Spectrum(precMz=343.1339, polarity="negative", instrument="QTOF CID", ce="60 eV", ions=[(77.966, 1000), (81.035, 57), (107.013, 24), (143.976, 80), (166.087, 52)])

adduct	[M-H]-
neutral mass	344.1406
precursor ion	C15H23N2O5S-
fragments	166.087 C9H12NO2-, 143.976 C4H2NO3S-, 81.035 C5H5O-, 77.966 NO2S-
formula	C15H24N2O5S
rdbe	5
groups	amide, sulfonamide, furan
name	2-methyl-N-[(oxan-2-yl)methyl]-N-propyl-5-sulfamoylfuran-3-carboxamide
smiles	CCCN(CC1CCCCO1)C(=O)c1cc(S(N)(=O)=O)oc1C
